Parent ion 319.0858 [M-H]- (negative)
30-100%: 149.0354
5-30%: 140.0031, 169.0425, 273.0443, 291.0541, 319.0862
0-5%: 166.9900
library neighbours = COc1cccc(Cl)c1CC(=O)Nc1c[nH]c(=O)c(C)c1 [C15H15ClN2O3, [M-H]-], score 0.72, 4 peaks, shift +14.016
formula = C16H17ClN2O3
fragments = 273.0443 C14H10ClN2O2-, 149.0354 C7H5N2O2-, 140.0031 C7H5ClO-
smiles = c1c(NC(=O)Cc2cccc(Cl)c2OCC)c[nH]c(=O)c1C
instrument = Bruker timsTOF Pro 2
collision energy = 20/40/60 eV combined
ccs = 177.4
